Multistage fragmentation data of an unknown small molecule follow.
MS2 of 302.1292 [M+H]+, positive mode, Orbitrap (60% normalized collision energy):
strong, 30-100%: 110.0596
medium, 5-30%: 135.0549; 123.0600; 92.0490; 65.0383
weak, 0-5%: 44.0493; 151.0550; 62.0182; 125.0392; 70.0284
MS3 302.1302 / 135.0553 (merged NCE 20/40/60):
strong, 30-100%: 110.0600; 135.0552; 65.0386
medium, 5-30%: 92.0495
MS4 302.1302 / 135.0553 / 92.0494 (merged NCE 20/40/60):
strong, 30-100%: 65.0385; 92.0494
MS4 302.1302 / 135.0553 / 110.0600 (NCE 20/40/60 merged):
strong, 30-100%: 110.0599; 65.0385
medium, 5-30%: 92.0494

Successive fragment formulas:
C16H17FN3O2+, minus C9H10FNO gives C7H7N2O+, minus CHNO gives C6H6N+
{"formula": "C16H16FN3O2", "smiles": "O=C(NCc1ccccn1)N1CCOc2cccc(F)c2C1"}
